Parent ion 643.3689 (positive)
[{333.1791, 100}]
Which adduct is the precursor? [2M+Na]+. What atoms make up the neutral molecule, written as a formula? C16H26N2O4. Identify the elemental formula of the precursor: C32H52N4NaO8+. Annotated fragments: 333.1791 C16H26N2NaO4+. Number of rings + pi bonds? 5. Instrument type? Bruker timsTOF Pro 2. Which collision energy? stepped 20/40/60 eV. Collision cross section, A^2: 259.1.
